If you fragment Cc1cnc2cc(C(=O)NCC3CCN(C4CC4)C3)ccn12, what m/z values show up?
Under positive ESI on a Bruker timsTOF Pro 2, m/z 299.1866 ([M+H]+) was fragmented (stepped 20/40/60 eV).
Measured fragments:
77.039:3[C6H5+] 104.050:16 105.045:3[C6H5N2+] 124.113:6[C8H14N+] 131.061:36[C8H7N2+] 133.076:2[C8H9N2+] 159.057:87[C9H7N2O+] 188.083:5[C10H10N3O+] 299.187:100[C17H23N4O+]
